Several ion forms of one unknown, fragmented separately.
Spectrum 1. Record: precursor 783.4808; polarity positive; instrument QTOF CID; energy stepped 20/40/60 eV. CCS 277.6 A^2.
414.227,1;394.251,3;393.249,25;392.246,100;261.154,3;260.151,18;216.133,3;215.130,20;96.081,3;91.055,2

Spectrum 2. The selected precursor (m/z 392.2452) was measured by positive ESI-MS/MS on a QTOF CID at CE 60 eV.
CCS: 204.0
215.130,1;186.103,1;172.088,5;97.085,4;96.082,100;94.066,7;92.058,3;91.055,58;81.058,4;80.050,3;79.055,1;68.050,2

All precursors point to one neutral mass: 391.2368 from 783.4808 as [2M+H]+; 391.2379 from 392.2452 as [M+H]+.
1. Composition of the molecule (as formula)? C23H29N5O
2. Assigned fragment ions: from the [M+H]+ precursor, 172.088 C10H10N3+, 96.082 C6H10N+, 94.066 C6H8N+, 91.055 C7H7+, 81.058 C5H7N+
3. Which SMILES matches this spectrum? CCCC(NC(=O)CN1CCC(c2nnc3ccccn23)CC1)c1ccccc1
4. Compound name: N-(1-phenylbutyl)-2-(4-{[1,2,4]triazolo[4,3-a]pyridin-3-yl}piperidin-1-yl)acetamide
